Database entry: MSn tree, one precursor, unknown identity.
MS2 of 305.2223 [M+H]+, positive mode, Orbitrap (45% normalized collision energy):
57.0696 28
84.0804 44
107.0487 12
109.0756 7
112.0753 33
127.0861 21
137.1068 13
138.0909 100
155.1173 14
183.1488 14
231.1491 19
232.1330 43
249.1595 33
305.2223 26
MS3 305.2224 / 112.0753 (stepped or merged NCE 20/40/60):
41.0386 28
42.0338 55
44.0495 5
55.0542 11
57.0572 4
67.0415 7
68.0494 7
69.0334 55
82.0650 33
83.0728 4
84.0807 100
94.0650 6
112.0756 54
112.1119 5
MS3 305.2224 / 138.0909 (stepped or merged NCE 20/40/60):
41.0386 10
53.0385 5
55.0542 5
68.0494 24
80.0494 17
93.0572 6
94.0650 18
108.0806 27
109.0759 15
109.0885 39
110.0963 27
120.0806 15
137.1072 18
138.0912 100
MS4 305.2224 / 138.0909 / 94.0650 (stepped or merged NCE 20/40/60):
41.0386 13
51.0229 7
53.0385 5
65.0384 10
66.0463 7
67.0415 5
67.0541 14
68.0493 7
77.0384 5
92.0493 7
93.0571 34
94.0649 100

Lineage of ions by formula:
C18H29N2O2+, minus C12H19NO gives C6H10NO+
C18H29N2O2+, minus C10H17NO gives C8H12NO+, minus C2H4O gives C6H8N+
Question: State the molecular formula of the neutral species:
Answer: C18H28N2O2
Question: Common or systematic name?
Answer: N-tert-butyl-1-(3-phenoxypropyl)pyrrolidine-3-carboxamide
Question: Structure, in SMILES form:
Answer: CC(C)(C)NC(=O)C1CCN(CCCOc2ccccc2)C1
